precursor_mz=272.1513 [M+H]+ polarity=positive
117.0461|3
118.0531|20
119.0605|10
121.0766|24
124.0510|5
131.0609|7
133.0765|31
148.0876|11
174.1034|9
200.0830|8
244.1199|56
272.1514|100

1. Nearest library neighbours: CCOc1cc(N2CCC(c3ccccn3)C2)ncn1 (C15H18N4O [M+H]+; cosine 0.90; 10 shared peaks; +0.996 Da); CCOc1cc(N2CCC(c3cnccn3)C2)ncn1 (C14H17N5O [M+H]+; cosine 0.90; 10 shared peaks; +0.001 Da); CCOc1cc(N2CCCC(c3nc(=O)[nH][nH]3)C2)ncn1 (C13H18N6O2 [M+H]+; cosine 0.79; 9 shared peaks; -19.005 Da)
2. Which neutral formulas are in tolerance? C11H18FN5O2 (-1.6 ppm), C14H17N5O (+2.6 ppm), C12H22N3O2P (-3.5 ppm), C13H22ClN3O (-4.1 ppm), C11H23F2NO2S (+8.4 ppm); 14 CHNOPSFCl formulas within 10 ppm
3. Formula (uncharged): C14H17N5O
4. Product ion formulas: 244.1199 C12H14N5O+, 174.1034 C10H12N3+, 148.0876 C8H10N3+, 133.0765 C8H9N2+, 131.0609 C8H7N2+, 121.0766 C7H9N2+, 119.0605 C7H7N2+, 118.0531 C7H6N2+
5. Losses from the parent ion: C2H4 (ethylene) to 244.1199
6. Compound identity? 4-ethoxy-6-[3-(pyrimidin-2-yl)pyrrolidin-1-yl]pyrimidine
7. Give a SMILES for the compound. CCOc1cc(N2CCC(c3ncccn3)C2)ncn1
8. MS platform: Bruker timsTOF Pro 2
9. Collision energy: stepped 20/40/60 eV
10. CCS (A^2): 164.3
